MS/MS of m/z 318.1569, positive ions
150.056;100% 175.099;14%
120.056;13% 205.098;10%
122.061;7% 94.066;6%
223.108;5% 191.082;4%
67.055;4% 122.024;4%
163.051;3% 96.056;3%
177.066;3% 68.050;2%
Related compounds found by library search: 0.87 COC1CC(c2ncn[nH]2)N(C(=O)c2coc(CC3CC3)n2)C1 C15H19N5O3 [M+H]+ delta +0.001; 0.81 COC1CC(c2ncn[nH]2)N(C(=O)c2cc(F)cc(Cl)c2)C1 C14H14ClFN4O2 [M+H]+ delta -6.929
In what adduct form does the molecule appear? [M+H]+
What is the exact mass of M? 317.1488
Which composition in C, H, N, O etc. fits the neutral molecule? C15H19N5O3
Give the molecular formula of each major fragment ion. 223.108 C11H15N2O3+; 205.098 C11H13N2O2+; 191.082 C10H11N2O2+; 150.056 C8H8NO2+; 122.061 C7H8NO+; 120.056 C6H6N3+; 94.066 C6H8N+; 67.055 C5H7+
Functional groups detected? amide; methoxy; pyrrolidine
Report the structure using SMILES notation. COC1CC(c2ncn[nH]2)N(C(=O)c2coc(C3CCC3)n2)C1
State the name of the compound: 5-[(2S,4R)-1-(2-cyclobutyl-1,3-oxazole-4-carbonyl)-4-methoxypyrrolidin-2-yl]-1H-1,2,4-triazole
Instrument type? Bruker timsTOF Pro 2
CE: 40 eV
CCS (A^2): 175.0
